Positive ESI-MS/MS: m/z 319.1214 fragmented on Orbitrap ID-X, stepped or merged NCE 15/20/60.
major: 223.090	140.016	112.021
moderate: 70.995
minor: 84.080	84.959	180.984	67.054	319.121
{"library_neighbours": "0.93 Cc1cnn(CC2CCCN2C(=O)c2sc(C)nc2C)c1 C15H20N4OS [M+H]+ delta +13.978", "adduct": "[M+H]+", "neutral_mass": "318.1150", "candidate_formulas": "C8H21ClFN6O2P (+1.6 ppm), C17H19ClN2O2 (+1.9 ppm), C15H18N4O2S (-2.9 ppm), C13H12F2N8 (-3.7 ppm), C15H15FN4O3 (+4.1 ppm); 30 CHNOPSFCl formulas within 5 ppm", "formula": "C15H18N4O2S", "smiles": "Cc1nc(C)c(C(=O)N2CCCC(Oc3cccnn3)C2)s1"}
